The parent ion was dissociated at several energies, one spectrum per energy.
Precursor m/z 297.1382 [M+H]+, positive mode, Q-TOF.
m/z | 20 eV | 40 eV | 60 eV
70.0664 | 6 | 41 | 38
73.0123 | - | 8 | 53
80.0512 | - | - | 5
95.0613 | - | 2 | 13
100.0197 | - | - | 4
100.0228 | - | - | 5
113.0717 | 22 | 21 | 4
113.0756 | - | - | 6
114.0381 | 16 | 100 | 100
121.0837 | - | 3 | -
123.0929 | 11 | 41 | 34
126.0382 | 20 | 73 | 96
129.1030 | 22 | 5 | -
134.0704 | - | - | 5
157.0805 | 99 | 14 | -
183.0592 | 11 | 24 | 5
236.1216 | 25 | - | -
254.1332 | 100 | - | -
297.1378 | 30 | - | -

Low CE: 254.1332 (C12H20N3OS+) most intense. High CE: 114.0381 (C5H8NS+) most intense.
Formula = C13H20N4O2S
Smiles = Cc1cnc(CCN(C)C(=O)C2CCCN2C(N)=O)s1
